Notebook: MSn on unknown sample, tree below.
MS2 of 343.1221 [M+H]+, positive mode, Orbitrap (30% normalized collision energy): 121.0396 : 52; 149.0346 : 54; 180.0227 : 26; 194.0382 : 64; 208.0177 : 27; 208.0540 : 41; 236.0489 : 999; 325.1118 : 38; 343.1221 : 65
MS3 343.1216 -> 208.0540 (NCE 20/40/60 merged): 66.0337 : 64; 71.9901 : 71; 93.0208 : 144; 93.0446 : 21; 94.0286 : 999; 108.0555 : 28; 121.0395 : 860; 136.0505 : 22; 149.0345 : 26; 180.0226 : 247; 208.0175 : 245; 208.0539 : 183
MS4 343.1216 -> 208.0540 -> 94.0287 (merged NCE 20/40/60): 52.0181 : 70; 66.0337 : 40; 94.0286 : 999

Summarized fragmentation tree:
C17H19N4O2S+ -(C8H9NO)-> C9H10N3OS+
MolecularFormula: C17H18N4O2S. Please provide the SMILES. CCn1c(SCC(=O)Nc2ccccc2C)nnc1-c1ccco1.
